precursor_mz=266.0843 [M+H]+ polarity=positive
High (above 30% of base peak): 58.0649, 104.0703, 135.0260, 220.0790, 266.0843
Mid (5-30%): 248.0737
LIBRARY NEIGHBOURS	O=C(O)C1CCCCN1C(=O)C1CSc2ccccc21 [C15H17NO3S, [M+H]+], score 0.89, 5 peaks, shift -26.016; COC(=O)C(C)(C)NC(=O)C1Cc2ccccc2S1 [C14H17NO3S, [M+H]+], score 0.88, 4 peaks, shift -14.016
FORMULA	C13H15NO3S
PRECURSOR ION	C13H16NO3S+
FRAGMENTS	248.0737 C13H14NO2S+, 220.0790 C12H14NOS+, 135.0260 C8H7S+, 104.0703 C4H10NO2+, 58.0649 C3H8N+
NEUTRAL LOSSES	H2O (water) to 248.0737, CH2O2 (formic acid (or H2O + CO)) to 220.0790
RDBE	7
GROUPS	carboxylic acid; amide; thioether; benzene ring
SMILES	CC(C)(NC(=O)C1CSc2ccccc21)C(=O)O
INSTRUMENT	Orbitrap ID-X
COLLISION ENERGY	NCE 15
